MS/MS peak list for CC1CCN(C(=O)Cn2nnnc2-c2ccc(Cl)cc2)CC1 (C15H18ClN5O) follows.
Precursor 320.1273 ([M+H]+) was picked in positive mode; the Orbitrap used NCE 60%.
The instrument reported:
44.0493	6	C2H6N+
55.0540	57	C4H7+
56.0492	50	C3H6N+
69.0695	9	C5H9+
70.0648	12	C4H8N+
83.0852	14	C6H11+
91.0539	5
98.0960	100	C6H12N+
112.1117	38	C7H14N+
120.0804	6	C8H10N+
126.0908	8	C7H12NO+
